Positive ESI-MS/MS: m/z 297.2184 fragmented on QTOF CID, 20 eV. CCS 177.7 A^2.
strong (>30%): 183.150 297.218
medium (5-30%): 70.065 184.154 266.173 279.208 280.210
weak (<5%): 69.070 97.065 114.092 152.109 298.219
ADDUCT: [M+H]+
FRAGMENTS: 279.208 C16H27N2O2+, 183.150 C10H19N2O+, 152.109 C9H14NO+, 114.092 C6H12NO+, 97.065 C6H9O+, 70.065 C4H8N+, 69.070 C5H9+
FORMULA: C16H28N2O3
SMILES: CN(CC(O)CNC(=O)C1(C)CCC1)C(=O)C1(C)CCC1
NAME: N-{2-hydroxy-3-[(1-methylcyclobutyl)formamido]propyl}-N,1-dimethylcyclobutane-1-carboxamide
